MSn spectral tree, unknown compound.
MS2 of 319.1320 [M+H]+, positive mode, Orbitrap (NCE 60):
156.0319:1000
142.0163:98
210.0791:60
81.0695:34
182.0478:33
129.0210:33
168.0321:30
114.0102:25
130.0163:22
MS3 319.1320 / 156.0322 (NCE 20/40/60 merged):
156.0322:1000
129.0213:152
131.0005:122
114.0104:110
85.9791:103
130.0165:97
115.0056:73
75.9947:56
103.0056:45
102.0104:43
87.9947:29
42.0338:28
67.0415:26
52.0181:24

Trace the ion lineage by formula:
C16H20ClN4O+, minus C10H13NO gives C6H7ClN3+
formula	C16H19ClN4O
smiles	Cc1cccc(OCC2CCCN(c3ncc(Cl)cn3)C2)n1
name	5-chloro-2-(3-{[(6-methylpyridin-2-yl)oxy]methyl}piperidin-1-yl)pyrimidine
